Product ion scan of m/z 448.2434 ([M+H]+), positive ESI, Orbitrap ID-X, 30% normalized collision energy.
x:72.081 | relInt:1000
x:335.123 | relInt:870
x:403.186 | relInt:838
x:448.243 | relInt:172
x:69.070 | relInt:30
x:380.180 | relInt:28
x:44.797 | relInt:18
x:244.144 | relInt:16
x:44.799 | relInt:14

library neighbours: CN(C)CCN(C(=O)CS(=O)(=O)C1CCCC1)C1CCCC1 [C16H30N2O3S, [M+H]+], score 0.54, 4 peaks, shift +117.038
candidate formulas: C22H28F3N7 (+0.7 ppm), C14H35FN7O6P (-2.1 ppm), C16H33N9O4S (-3.3 ppm), C20H34FN3O7 (-4.4 ppm); 55 CHNOPSFCl formulas within 5 ppm
formula: C22H28F3N7
fragments: 403.186 C20H22F3N6+; 335.123 C15H14F3N6+; 72.081 C4H10N+
smiles: CN(C)CCNc1nc(NCc2cccc(C(F)(F)F)c2)c2ncn(C(C)C3CC3)c2n1
